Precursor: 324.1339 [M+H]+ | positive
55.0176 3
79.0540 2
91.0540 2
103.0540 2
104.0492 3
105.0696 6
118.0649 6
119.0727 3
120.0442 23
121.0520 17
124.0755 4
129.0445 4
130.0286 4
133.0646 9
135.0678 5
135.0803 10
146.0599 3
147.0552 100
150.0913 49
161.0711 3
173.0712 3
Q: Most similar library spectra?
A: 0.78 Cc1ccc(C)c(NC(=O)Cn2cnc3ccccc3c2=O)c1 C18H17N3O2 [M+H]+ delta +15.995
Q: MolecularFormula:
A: C18H17N3O3
Q: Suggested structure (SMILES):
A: c1(OC)ccccc1NC(=O)C(C)n1cnc2ccccc2c1=O
Q: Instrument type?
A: Orbitrap ID-X
Q: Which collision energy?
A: NCE 60
